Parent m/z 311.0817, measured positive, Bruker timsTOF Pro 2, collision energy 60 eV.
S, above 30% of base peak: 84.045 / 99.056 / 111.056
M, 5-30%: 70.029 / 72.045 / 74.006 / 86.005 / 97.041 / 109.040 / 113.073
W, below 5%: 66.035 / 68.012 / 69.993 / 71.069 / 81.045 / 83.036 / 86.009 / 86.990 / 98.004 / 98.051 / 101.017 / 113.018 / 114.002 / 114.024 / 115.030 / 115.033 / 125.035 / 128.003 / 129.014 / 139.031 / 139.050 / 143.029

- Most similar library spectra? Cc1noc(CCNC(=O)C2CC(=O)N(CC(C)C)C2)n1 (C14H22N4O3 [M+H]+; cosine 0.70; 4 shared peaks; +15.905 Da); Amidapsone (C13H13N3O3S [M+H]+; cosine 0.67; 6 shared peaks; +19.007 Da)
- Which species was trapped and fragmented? [M+H]+
- Enter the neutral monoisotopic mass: 310.0736
- Assigned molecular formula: C12H14N4O4S
- Can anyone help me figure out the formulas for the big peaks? 111.056 C5H7N2O+; 109.040 C5H5N2O+; 99.056 C4H7N2O+; 97.041 C4H5N2O+; 86.005 C3H4NS+; 84.045 C4H6NO+; 74.006 C2H4NS+; 70.029 C3H4NO+
- Which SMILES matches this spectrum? Cc1cc(NC(=O)CSCC(=O)Nc2cc(C)on2)no1
